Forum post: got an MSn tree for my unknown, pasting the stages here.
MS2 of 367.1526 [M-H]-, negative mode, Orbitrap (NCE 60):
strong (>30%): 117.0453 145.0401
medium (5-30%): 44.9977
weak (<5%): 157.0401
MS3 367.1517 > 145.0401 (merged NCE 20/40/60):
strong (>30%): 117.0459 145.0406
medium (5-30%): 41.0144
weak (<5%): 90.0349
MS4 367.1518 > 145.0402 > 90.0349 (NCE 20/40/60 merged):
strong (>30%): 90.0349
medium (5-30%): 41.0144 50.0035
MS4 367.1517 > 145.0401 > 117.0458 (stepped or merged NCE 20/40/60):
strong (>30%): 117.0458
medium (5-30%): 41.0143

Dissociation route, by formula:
C18H19N6O3- -(C10H14N4O2)-> C8H5N2O- -(C2HNO)-> C6H4N-
C18H19N6O3- -(C10H14N4O2)-> C8H5N2O- -(CO)-> C7H5N2-
Formula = C18H20N6O3
Smiles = n1c(C(O)C(O)C(=O)N2CCN(c3ncccn3)CC2)[nH]c2ccccc12
